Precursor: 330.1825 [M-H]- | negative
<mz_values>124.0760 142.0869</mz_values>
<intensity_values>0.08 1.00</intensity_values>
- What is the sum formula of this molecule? C18H25N3O3
- Please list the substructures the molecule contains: carboxylic acid, urea, pyridine
- Structure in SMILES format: O=C(O)C1CCC(NC(=O)NC(c2ccccn2)C2CCC2)CC1
- MS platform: Bruker timsTOF Pro 2
- Collision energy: 60 eV
- CCS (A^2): 193.1
